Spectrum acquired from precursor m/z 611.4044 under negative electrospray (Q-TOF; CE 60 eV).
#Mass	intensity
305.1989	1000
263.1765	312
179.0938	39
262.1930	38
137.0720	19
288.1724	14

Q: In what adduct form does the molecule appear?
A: [2M-H]-
Q: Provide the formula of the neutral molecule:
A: C16H26N4O2
Q: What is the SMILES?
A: CCCC(C(=O)N1CCC(c2cc(O)nc(N)n2)C1)C(C)C
